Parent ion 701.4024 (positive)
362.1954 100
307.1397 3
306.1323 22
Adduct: [2M+Na]+
Formula: C19H25N5O
Precursor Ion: C38H50N10NaO2+
Fragments: 362.1954 C19H25N5NaO+; 306.1323 C15H17N5NaO+
Groups: amide; pyrazole; alkyne
Smiles: C#CCn1cc(CN(C)C(=O)c2cc(C3CC3)n(C(C)(C)C)n2)cn1
Instrument: Bruker timsTOF Pro 2
Collision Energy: 60 eV
Ccs: 275.6
